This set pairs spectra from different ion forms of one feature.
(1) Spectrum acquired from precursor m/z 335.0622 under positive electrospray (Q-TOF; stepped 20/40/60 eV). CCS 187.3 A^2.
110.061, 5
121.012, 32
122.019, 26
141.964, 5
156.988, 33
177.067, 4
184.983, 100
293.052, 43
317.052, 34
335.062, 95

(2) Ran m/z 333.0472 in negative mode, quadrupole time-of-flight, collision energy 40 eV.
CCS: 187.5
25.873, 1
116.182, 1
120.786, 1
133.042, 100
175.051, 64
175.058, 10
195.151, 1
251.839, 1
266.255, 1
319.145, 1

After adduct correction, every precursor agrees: 334.0549 from 335.0622 as [M+H]+, 334.0545 from 333.0472 as [M-H]-.
Formula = C16H15ClN2O2S
Fragments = from the [M+H]+ precursor, 317.052 C16H14ClN2OS+; 293.052 C14H14ClN2OS+; 184.983 C8H6ClOS+; 156.988 C7H6ClS+; 121.012 C7H5S+
Smiles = CSc1ccc(Cl)c(C(=O)Nc2cccc(NC(C)=O)c2)c1
